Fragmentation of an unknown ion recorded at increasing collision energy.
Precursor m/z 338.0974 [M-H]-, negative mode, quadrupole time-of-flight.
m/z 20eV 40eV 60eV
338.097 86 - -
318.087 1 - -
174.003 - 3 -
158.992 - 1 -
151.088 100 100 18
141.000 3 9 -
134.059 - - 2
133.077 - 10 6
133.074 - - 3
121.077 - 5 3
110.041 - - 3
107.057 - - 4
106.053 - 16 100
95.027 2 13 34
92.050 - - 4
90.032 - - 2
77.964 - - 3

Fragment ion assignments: 151.088 C8H11N2O-; 133.077 C8H9N2-. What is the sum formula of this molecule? C15H18FN3O3S. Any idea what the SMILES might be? C1COC(c2cn[nH]c2)C(CNS(=O)(=O)c2ccccc2F)C1.
